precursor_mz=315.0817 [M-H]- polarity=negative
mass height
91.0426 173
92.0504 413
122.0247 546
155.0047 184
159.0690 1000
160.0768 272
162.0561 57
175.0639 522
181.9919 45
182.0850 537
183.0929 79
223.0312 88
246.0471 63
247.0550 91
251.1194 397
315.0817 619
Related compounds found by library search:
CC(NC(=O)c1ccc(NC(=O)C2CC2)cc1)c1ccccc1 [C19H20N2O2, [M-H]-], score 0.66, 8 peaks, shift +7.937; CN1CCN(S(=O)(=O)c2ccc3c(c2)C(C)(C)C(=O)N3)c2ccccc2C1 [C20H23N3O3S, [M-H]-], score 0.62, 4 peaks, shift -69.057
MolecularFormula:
C16H16N2O3S
Structure, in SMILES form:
C(=O)(Nc1ccc(S(=O)(=O)Nc2ccccc2)cc1)C1CC1
What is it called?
N-[4-(anilinosulfonyl)phenyl]cyclopropanecarboxamide
Which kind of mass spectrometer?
Orbitrap ID-X
CE:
NCE 45%
